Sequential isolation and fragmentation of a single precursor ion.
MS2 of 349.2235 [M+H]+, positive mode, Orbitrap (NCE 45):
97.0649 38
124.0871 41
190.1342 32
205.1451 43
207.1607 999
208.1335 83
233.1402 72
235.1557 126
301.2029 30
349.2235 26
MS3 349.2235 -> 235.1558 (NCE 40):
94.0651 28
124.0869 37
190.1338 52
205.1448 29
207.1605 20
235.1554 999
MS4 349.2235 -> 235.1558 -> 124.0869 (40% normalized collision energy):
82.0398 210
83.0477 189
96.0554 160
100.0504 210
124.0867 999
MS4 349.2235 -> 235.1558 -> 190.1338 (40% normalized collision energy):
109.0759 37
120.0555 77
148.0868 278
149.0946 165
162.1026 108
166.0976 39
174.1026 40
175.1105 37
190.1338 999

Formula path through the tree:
C18H29N4O3+ -(C6H10O2)-> C12H19N4O+ -(C6H9NO)-> C6H10N3+
C18H29N4O3+ -(C6H10O2)-> C12H19N4O+ -(CH3NO)-> C11H16N3+
1. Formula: C18H28N4O3
2. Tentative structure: n1nc(C2CCN(C(=O)C(O)C3CCOCC3)CC2)n2c1CCCC2
